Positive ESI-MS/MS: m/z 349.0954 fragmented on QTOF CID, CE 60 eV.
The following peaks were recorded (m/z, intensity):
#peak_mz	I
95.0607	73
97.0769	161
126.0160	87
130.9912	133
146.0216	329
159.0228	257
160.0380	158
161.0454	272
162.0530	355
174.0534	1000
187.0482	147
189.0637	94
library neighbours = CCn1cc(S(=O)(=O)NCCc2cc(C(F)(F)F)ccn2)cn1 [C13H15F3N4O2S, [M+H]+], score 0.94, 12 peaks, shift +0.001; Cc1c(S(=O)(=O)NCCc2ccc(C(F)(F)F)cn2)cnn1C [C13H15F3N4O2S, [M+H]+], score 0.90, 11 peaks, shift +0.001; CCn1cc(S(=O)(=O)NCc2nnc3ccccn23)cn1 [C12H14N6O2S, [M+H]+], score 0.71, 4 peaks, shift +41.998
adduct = [M+H]+
neutral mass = 348.0868
formula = C13H15F3N4O2S
fragments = 189.0637 C8H8F3N2+, 187.0482 C8H6F3N2+, 174.0534 C8H7F3N+, 162.0530 C7H7F3N+, 160.0380 C7H5F3N+, 146.0216 C6H3F3N+, 130.9912 C3H3N2O2S+, 97.0769 C5H9N2+
groups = sulfonamide, pyridine, pyrazole, trifluoromethyl
smiles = CCn1cc(S(=O)(=O)NCCc2ccc(C(F)(F)F)cn2)cn1
